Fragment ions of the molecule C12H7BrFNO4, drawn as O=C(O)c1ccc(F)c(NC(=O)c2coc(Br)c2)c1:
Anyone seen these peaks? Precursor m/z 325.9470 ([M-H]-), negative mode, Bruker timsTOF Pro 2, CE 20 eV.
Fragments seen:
strong (>30%): 261.951 [C11H5BrNO2-] 281.957 [C11H6BrFNO2-] 305.941 [C12H5BrNO4-]
medium (5-30%): 78.919 [Br-] 325.948 [C12H6BrFNO4-]
CCS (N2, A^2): 254.0
